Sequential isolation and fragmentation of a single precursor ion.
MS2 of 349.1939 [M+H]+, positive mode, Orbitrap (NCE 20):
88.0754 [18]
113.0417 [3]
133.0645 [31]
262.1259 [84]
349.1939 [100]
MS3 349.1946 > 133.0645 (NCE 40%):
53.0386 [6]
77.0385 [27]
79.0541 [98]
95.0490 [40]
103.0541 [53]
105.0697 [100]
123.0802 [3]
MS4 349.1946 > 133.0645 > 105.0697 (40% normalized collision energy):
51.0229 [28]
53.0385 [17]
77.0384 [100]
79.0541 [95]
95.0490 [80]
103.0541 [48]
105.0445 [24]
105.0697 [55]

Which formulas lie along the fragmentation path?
C19H29N2O2S+ -(C10H20N2OS)-> C9H9O+ -(CO)-> C8H9+
Provide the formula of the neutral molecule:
C19H28N2O2S
2D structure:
Cc1ccc(C)c(C(=O)NCC2(N3CCOCC3)CCSCC2)c1
